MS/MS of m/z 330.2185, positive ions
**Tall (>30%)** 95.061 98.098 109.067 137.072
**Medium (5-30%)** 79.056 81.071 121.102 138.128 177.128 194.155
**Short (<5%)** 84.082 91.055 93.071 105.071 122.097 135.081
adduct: [M+H]+
neutral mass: 329.2103
candidate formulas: C12H27N9S (+0.6 ppm), C19H27N3O2 (+2.7 ppm), C9H25F2N9O2 (+3.9 ppm), C14H28ClN7 (+5.3 ppm), C14H27F4N3O (+6.7 ppm); 19 CHNOPSFCl formulas within 10 ppm
formula: C19H27N3O2
fragments: 194.155 C12H20NO+, 177.128 C12H17O+, 138.128 C9H16N+, 137.072 C7H9N2O+, 109.067 C7H9O+, 98.098 C6H12N+, 95.061 C5H7N2+, 81.071 C6H9+
smiles: CCc1ccc(C2CCCCCN2C(=O)CCc2cnn(C)c2)o1
instrument: Bruker timsTOF Pro 2
collision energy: 40 eV
ccs: 182.6
